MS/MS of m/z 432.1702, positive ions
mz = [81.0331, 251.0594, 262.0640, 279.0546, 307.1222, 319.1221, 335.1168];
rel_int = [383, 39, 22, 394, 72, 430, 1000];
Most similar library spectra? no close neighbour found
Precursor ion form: [M+H]+
Formula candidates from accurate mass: C20H25N5O4S (+0.5 ppm), C19H23FN7O2P (-1.3 ppm), C18H27F5NO3P (-4.5 ppm), C26H26NO3P (-4.9 ppm); 84 CHNOPSFCl formulas within 5 ppm
Candidate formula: C20H25N5O4S
Which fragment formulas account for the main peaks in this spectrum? 335.1168 C15H19N4O3S+; 319.1221 C15H19N4O2S+; 279.0546 C11H11N4O3S+
Functional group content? amide; thioether; furan; pyrimidine
Structure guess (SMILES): C(=O)(CSc1nc(CC(C)(C)C)nc2c1c(=O)n(C)c(=O)n2C)NCc1ccco1
Instrument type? Orbitrap ID-X
Which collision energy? NCE 30
